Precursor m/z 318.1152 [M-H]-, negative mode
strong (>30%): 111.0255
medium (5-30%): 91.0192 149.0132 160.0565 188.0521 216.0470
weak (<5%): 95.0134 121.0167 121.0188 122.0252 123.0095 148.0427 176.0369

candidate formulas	C17H18FNO4 (+1.5 ppm), C13H23ClN3O2P (+2.6 ppm), C8H23FN5O3PS (-5.8 ppm), C7H20Cl2FN9 (+6.9 ppm), C7H17ClF3N9 (-7.1 ppm); 46 CHNOPSFCl formulas within 10 ppm
formula	C17H18FNO4
rdbe	9
smiles	COc1ccc(NC(=O)C(C)Oc2ccc(F)cc2)cc1OC
instrument	Bruker timsTOF Pro 2
collision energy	60 eV
ccs	179.7
